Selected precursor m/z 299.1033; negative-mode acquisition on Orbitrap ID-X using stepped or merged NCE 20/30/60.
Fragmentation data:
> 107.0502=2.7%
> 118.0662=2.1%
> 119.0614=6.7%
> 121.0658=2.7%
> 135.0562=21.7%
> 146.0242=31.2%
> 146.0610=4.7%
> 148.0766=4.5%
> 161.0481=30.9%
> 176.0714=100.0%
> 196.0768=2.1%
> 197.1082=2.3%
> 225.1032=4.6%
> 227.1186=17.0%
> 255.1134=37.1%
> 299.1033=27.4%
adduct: [M-H]-
formula: C16H16N2O4
smiles: COc1cccc(CN(C)C(=O)c2ccc(C(=O)O)cn2)c1
